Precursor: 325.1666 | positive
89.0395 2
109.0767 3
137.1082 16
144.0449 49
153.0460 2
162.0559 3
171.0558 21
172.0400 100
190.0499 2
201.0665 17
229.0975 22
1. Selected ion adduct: [M+H]+
2. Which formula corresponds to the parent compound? C18H20N4O2
3. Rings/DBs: 11
4. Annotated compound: N-[3-(3,5-dimethyl-1H-pyrazol-1-yl)propyl]-1-oxo-1,2-dihydroisoquinoline-3-carboxamide
5. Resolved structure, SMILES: Cc1cc(C)n(CCCNC(=O)c2cc3ccccc3c(=O)[nH]2)n1
6. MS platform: Bruker timsTOF Pro 2
7. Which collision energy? 40 eV
8. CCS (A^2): 181.0
